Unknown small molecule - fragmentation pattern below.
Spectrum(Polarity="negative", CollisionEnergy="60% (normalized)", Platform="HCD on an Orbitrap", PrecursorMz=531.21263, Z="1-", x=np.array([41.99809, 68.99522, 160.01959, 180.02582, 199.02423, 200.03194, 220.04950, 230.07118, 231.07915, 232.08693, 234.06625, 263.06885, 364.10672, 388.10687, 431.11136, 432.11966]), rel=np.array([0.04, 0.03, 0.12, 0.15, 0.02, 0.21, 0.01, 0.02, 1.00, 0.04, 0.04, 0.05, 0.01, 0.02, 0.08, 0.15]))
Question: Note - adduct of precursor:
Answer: [M-H]-
Question: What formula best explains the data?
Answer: C29H27F3N6O
Question: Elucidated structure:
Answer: Cc1ccc(C(=O)Nc2ccc(CN3CCN(C)CC3)c(C(F)(F)F)c2)cc1C#Cc1cnc2[nH]ncc2c1
